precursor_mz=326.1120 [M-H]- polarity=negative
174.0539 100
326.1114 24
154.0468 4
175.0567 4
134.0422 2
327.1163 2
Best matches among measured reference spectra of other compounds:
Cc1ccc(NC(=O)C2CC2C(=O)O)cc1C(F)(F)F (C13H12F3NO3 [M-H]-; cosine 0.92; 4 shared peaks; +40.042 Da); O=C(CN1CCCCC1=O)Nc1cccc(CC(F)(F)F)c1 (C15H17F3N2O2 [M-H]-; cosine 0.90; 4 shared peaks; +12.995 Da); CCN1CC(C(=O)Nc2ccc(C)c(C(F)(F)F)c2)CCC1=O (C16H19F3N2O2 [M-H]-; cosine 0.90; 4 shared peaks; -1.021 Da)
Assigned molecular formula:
C15H16F3N3O2
Annotation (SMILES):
Cc1noc(CCCC(=O)Nc2ccc(C)c(C(F)(F)F)c2)n1
MS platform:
Bruker timsTOF Pro 2
CE:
stepped 20/40/60 eV
CCS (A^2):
191.0
